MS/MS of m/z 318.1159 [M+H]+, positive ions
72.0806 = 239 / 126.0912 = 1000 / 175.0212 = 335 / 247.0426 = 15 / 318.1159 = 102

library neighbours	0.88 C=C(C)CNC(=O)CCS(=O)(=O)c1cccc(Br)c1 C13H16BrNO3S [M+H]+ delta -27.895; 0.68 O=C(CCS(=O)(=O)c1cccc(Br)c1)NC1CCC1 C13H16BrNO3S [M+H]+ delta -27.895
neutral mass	317.1086
formula	C17H19NO3S
precursor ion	C17H20NO3S+
fragments	175.0212 C10H7OS+, 126.0912 C7H12NO+, 72.0806 C4H10N+
smiles	O=C(CCS(=O)(=O)c1ccc2ccccc2c1)N1CCCC1
instrument	Orbitrap ID-X
collision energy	30% (normalized)
